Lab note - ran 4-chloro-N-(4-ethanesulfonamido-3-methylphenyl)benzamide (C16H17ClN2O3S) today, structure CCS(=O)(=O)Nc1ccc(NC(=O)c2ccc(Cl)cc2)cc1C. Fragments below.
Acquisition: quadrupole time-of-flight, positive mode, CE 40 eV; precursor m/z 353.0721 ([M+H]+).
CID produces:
110.9999 (12) [C6H4Cl+] 121.0765 (5) [C7H9N2+] 138.9951 (100) [C7H4ClO+]
CCS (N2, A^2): 189.2
